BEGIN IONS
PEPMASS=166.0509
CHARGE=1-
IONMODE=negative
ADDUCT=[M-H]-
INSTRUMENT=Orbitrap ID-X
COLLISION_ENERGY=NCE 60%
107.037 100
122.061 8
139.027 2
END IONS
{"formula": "C8H9NO3", "smiles": "CCc1c[nH]c(=O)c(C(=O)O)c1"}
